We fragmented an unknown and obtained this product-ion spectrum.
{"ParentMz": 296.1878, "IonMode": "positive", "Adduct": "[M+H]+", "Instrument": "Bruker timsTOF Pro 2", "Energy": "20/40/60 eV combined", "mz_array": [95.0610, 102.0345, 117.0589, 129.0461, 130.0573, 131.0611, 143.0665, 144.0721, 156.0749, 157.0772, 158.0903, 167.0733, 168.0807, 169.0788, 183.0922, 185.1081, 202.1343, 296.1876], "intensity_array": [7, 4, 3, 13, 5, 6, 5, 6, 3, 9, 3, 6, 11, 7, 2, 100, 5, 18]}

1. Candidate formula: C17H21N5
2. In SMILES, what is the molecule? Cc1c[nH]nc1CNC1CCCN(c2ccccc2C#N)C1
